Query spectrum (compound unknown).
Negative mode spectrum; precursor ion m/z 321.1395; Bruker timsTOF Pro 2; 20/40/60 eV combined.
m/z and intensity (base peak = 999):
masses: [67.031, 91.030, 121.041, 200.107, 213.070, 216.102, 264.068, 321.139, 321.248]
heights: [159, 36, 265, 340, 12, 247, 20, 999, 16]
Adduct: [M-H]-
Fragments: 91.030 C5H3N2-, 67.031 C3H3N2-
Formula: C15H22N4O2S
Rdbe: 7
Smiles: c1cc(NCCCn2cccn2)cnc1S(=O)(=O)C(C)(C)C
